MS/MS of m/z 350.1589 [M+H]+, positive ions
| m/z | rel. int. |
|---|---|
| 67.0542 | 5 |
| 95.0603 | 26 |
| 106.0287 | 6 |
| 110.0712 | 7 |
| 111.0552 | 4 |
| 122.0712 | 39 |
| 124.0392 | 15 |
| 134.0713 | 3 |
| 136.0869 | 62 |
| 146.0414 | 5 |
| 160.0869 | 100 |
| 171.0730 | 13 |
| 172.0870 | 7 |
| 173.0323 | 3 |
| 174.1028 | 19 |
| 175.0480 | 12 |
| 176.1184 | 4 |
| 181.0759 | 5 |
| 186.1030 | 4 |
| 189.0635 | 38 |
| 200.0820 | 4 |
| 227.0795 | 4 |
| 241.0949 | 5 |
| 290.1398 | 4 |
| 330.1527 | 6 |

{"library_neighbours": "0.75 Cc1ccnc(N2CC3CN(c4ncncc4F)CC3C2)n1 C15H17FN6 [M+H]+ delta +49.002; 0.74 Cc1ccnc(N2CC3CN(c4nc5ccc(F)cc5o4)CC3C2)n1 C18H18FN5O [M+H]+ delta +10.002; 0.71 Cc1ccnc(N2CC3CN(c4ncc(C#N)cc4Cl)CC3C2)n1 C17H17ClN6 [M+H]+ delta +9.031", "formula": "C17H18F3N5", "smiles": "C12CN(c3ccc(C(F)(F)F)nc3)CC1CN(c1nccc(C)n1)C2", "instrument": "Orbitrap ID-X", "collision_energy": "60% (normalized)"}
